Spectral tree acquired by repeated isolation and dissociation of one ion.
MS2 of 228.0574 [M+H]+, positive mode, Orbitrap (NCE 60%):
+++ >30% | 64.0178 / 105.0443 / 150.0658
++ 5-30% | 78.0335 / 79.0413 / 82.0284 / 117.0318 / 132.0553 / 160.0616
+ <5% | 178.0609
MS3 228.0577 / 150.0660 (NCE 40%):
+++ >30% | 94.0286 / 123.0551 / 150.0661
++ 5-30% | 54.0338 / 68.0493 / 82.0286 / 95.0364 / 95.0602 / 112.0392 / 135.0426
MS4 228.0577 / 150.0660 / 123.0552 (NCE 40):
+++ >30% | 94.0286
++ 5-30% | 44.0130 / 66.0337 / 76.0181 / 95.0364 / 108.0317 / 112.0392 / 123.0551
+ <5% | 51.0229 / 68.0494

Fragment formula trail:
C9H8F2N3O2+, minus C2F2O gives C7H8N3O+, minus CHN gives C6H7N2O+
formula	C9H7F2N3O2
smiles	Cn1ncc2nc(C(F)F)c(C(=O)O)cc21
